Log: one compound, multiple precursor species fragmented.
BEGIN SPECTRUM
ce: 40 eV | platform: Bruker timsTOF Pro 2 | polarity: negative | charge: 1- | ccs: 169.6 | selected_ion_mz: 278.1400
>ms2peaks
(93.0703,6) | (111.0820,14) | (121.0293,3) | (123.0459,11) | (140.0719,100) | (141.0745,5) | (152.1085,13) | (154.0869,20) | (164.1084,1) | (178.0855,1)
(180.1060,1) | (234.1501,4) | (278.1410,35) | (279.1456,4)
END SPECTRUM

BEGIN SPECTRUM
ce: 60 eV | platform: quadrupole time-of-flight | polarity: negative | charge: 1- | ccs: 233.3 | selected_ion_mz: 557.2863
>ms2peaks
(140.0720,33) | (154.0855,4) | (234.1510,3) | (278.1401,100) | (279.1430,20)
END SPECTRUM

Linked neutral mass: 279.1473 from 278.1400 as [M-H]-, 279.1468 from 557.2863 as [2M-H]-
- Elemental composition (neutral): C15H21NO4
- Identify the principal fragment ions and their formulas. from the [2M-H]- precursor, 278.1401 C15H20NO4-; 234.1510 C14H20NO2-; 154.0855 C8H12NO2-; 140.0720 C7H10NO2-
- Deduced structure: O=C(NC1CC2CC2(C(=O)O)C1)C1CC2CCC(C1)O2
- Known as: (1RS,3RS,5RS)-3-[(1R,3R,5S)-8-oxabicyclo[3.2.1]octane-3-amido]bicyclo[3.1.0]hexane-1-carboxylic acid
